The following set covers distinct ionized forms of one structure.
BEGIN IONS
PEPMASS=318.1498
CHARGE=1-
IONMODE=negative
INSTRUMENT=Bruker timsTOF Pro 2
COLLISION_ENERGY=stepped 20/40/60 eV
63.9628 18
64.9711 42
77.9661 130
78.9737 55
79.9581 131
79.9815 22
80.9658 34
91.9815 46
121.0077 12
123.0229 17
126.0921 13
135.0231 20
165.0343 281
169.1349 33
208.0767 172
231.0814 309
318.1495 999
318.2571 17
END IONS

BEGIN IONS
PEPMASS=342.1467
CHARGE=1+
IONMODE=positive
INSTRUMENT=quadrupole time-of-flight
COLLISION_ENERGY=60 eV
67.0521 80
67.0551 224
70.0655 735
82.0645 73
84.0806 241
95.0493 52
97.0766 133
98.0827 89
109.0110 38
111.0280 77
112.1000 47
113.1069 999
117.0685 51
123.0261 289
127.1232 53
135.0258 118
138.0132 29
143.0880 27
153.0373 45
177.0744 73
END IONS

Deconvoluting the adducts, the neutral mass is 319.1571 from 318.1498 as [M-H]-; 319.1575 from 342.1467 as [M+Na]+.
- Chemical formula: C13H25N3O4S
- Major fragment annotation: from the [M+Na]+ precursor, 113.1069 C6H13N2+; 97.0766 C5H9N2+; 84.0806 C5H10N+; 70.0655 C4H8N+; 67.0551 C5H7+
- Report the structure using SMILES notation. O=C(CC1CCCC1)NCCNS(=O)(=O)N1CCOCC1
- Compound: 2-cyclopentyl-N-{2-[(morpholine-4-sulfonyl)amino]ethyl}acetamide
